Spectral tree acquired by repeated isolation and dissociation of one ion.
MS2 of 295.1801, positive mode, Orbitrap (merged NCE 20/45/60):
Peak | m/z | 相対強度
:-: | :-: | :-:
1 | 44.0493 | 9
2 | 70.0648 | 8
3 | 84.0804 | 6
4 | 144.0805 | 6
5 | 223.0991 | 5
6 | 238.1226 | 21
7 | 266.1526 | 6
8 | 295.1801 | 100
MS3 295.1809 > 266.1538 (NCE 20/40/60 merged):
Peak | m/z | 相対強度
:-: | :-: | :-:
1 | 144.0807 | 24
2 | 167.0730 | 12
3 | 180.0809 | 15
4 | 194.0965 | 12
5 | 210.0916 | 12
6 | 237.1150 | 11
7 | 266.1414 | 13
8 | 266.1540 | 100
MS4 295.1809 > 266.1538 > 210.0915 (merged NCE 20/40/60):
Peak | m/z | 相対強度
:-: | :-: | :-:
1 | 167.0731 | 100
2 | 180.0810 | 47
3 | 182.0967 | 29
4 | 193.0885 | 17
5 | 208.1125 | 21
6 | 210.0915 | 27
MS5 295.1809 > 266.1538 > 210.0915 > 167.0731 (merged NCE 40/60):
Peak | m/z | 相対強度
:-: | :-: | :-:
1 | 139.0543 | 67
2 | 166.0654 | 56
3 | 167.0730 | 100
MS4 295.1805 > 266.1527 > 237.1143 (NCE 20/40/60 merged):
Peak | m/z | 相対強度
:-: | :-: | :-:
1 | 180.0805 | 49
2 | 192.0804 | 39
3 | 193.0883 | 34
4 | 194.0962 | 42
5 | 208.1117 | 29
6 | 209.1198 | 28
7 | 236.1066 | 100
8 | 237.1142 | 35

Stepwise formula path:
C19H23N2O+ -(CH3N)-> C18H20NO+ -(C4H8)-> C14H12NO+ -(C2H3O)-> C12H9N+
C19H23N2O+ -(CH3N)-> C18H20NO+ -(C2H5)-> C16H15NO+
1. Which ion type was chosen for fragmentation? [M+H]+
2. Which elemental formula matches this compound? C19H22N2O
3. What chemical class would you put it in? Alkaloids and derivatives / Eburnan-type alkaloids
4. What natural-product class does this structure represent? Alkaloids > Tryptophan alkaloids
5. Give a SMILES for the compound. CCC12CCCN3CCc4c(n(c5ccccc45)C(=O)C1)C32
6. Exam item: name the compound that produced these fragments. eburnamonine
